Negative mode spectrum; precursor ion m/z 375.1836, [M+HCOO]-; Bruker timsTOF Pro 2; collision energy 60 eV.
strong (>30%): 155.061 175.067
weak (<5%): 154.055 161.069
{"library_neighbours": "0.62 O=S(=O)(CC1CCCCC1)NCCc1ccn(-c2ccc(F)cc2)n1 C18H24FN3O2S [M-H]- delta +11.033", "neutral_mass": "330.1856", "formula": "C18H23FN4O", "groups": "urea; benzene ring; piperidine; imidazole; aryl fluoride", "smiles": "Cc1nccn1-c1ccc(CNC(=O)N2CCCC(C)C2)cc1F"}
